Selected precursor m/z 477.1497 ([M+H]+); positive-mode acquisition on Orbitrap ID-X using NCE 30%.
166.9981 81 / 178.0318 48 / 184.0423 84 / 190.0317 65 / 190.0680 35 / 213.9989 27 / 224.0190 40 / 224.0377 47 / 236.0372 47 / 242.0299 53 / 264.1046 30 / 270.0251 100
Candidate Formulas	C23H28N2O5S2 (-3.2 ppm), C14H25FN4O13 (+4.6 ppm), C28H21N4O2P (+4.6 ppm); 190 CHNOPSFCl formulas within 5 ppm
Formula	C23H28N2O5S2
Fragments	270.0251 C11H12NO3S2+; 242.0299 C10H12NO2S2+; 236.0372 C11H10NO3S+; 224.0377 C10H10NO3S+; 190.0317 C10H8NOS+; 184.0423 C8H10NO2S+; 178.0318 C9H8NOS+; 166.9981 C8H7S2+
Smiles	CCOC(=O)C(CCc1ccccc1)NC1CSC(c2cccs2)CN(CC(=O)O)C1=O
Name	Temocapril
